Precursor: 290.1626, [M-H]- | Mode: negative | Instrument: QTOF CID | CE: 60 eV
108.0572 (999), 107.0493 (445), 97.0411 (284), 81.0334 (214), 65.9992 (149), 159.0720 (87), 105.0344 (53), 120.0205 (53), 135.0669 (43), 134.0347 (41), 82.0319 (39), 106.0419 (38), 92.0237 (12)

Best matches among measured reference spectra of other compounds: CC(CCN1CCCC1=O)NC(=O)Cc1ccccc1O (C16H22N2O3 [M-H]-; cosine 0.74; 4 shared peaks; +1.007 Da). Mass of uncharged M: 291.1695. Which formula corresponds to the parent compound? C14H21N5O2. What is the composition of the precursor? C14H20N5O2-. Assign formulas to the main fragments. 135.0669 C6H7N4-, 134.0347 C6H4N3O-, 108.0572 C5H6N3-, 97.0411 C4H5N2O-, 65.9992 C3NO-. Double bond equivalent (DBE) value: 7. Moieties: amide; pyrazole. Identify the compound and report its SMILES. Cc1cc(NC(=O)C(C)Nc2cnn(C(C)(C)C)c2)on1.
